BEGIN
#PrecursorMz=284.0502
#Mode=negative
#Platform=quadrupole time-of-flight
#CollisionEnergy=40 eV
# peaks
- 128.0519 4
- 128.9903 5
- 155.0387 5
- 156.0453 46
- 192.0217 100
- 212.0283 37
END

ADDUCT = [M-H]-
FRAGMENTS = 212.0283 C10H8ClFNO-, 192.0217 C10H7ClNO-, 156.0453 C10H6NO-, 128.9903 C6H3ClF-
FORMULA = C13H13ClFNO3
RDBE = 7
SMILES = O=C(O)CCNC(=O)C1CC1c1c(F)cccc1Cl
NAME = 3-{[2-(2-chloro-6-fluorophenyl)cyclopropyl]formamido}propanoic acid
